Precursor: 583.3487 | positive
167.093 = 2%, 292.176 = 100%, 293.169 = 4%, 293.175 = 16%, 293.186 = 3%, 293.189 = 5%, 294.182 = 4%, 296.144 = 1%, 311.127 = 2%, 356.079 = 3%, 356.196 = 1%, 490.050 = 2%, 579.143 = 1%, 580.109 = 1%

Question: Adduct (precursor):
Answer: [2M+H]+
Question: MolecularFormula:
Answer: C14H21N5O2
Question: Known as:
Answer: 3-[(3,5-diethyl-1,2-oxazol-4-yl)methyl]-1-[(1-methyl-1H-pyrazol-4-yl)methyl]urea
Question: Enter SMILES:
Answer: O=C(NCc1cnn(C)c1)NCc1c(CC)noc1CC
Question: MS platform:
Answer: Bruker timsTOF Pro 2
Question: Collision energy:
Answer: 20 eV
